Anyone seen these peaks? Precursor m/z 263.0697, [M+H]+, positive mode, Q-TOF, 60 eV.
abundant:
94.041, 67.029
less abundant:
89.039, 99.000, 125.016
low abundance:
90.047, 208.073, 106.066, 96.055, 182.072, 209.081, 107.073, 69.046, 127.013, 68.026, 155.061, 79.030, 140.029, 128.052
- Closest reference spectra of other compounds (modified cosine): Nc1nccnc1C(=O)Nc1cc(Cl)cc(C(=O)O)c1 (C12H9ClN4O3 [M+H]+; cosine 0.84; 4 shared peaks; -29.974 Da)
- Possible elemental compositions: C5H10F4N6S (+0.2 ppm), C12H11ClN4O (+1.1 ppm), C10H7FN6O2 (+3.7 ppm), C11H15ClO5 (+6.2 ppm), C10H15O6P (+6.9 ppm); 38 CHNOPSFCl formulas within 10 ppm
- Empirical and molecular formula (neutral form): C12H11ClN4O
- Which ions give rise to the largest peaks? 125.016 C7H6Cl+, 94.041 C4H4N3+, 89.039 C7H5+
- Diagnostic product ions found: 125.016 = chlorobenzyl
- Connectivity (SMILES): Cc1ccc(NC(=O)c2nccnc2N)cc1Cl
